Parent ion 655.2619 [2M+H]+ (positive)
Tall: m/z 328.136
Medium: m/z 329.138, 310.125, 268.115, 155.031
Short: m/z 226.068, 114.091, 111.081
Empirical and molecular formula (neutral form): C16H19F2NO4. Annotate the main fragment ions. 328.136 C16H20F2NO4+, 310.125 C16H18F2NO3+, 268.115 C14H16F2NO2+. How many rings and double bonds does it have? 7. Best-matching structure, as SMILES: Cc1cc(F)c(C(=O)N(CCC(=O)O)CC2CCCO2)cc1F. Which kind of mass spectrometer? Bruker timsTOF Pro 2. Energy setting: 40 eV. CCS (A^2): 242.1.
